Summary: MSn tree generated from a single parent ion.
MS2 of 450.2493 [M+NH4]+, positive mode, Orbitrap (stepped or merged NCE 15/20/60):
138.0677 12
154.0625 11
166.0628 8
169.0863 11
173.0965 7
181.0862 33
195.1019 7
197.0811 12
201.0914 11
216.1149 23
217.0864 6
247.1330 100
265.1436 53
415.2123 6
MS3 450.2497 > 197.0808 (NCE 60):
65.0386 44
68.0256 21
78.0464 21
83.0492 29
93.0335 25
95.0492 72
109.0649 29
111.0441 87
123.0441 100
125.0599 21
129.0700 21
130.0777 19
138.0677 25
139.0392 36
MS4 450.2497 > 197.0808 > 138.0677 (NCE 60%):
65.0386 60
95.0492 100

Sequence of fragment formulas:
C24H36NO7+ -(C14H23NO3)-> C10H13O4+ -(C2H3O2)-> C8H10O2+
FORMULA: C24H32O7
NAME: (2R,3R,4R,5R)-3,4-dimethyl-2,5-bis(3,4,5-trimethoxyphenyl)oxolane
SMILES: COc1cc(C2OC(c3cc(OC)c(OC)c(OC)c3)C(C)C2C)cc(OC)c1OC
